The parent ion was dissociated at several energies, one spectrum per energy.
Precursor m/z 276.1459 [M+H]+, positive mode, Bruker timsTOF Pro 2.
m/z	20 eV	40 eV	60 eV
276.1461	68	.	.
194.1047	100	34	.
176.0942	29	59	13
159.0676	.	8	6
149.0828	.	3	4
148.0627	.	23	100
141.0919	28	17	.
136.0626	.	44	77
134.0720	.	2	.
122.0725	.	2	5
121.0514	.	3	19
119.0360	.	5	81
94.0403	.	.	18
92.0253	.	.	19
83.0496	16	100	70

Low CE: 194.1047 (C8H12N5O+) most intense. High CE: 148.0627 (C6H6N5+) most intense.
FORMULA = C13H17N5O2
SMILES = CC1CC1C(=O)OCCCn1cnc2c(N)ncnc21
